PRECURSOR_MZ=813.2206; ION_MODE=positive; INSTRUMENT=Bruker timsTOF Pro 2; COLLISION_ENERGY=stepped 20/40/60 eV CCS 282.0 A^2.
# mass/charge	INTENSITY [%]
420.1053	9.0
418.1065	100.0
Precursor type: [2M+Na]+. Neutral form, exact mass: 395.1151. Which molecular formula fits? C17H21N3O6S. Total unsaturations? 9.
